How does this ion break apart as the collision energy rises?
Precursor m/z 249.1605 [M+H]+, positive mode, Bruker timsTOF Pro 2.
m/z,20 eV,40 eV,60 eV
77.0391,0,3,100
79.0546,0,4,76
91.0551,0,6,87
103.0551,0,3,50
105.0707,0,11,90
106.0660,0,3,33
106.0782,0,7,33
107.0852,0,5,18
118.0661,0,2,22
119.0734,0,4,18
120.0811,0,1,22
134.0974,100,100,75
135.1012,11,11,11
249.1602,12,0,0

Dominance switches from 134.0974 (C9H12N+) to 77.0391 (C6H5+) across the collision energy range.
Top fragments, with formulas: 134.0974 C9H12N+; 120.0811 C8H10N+; 119.0734 C8H9N+; 118.0661 C8H8N+; 107.0852 C8H11+; 106.0782 C8H10+; 106.0660 C7H8N+; 105.0707 C8H9+. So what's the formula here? C14H20N2O2. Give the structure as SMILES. Cc1ccc(NCC(=O)N2CCOCC2)cc1C. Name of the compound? 2-[(3,4-dimethylphenyl)amino]-1-(morpholin-4-yl)ethan-1-one.
